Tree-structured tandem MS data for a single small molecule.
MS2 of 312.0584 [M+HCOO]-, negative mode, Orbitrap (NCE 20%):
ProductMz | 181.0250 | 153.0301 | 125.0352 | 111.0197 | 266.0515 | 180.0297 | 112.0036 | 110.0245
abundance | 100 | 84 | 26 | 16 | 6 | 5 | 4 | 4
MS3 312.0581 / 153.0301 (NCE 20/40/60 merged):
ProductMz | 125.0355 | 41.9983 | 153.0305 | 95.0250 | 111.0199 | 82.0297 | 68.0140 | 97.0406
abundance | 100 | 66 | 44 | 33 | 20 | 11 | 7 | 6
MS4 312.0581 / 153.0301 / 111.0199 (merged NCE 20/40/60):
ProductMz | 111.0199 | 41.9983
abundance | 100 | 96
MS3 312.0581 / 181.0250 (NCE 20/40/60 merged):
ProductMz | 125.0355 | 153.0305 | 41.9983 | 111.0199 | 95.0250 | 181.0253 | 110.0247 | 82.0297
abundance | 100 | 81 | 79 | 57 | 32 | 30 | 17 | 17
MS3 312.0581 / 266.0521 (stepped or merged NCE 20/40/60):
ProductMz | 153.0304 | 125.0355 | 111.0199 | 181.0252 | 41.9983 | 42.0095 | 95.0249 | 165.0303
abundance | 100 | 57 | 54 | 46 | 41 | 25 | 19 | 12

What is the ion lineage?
C10H10N5O7-, minus C4H5N3O4 gives C6H5N2O3-, minus C2H2O gives C4H3N2O2-
C10H10N5O7-, minus C3H5N3O3 gives C7H5N2O4-
C10H10N5O7-, minus CH2O2 gives C9H8N5O5-
Q: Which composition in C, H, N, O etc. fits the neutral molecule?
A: C9H9N5O5
Q: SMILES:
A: [N-]=[N+]=NC1(CO)OC2C(Oc3nc(=O)ccn32)C1O
